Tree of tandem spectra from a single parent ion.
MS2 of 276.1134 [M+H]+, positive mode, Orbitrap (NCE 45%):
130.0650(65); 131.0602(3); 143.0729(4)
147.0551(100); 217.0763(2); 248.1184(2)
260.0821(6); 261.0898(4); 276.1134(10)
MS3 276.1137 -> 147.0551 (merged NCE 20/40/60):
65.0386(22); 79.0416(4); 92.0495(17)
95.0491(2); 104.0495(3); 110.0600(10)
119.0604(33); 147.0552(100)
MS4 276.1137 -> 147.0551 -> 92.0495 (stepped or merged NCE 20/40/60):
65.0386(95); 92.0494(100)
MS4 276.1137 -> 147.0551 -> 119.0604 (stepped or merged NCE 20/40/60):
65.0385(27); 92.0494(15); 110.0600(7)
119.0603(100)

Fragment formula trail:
C17H14N3O+ -(C9H7N)-> C8H7N2O+ -(C2HNO)-> C6H6N+
C17H14N3O+ -(C9H7N)-> C8H7N2O+ -(CO)-> C7H7N2+
Formula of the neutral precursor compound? C17H13N3O. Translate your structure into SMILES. Cn1cc(C=C2C(=O)Nc3cccnc32)c2ccccc21.
